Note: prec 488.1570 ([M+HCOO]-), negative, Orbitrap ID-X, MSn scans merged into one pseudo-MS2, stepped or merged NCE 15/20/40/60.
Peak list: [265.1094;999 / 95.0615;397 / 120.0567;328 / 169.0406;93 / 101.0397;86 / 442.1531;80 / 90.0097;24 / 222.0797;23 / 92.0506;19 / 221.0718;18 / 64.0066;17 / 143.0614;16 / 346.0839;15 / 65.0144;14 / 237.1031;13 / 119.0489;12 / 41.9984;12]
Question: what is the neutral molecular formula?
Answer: C24H21N5O4
Question: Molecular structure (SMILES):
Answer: c1(C)cc(C)nn1-c1nc(-c2ccccc2)cc(=O)n1CC(=O)Nc1ccc2c(c1)OCO2
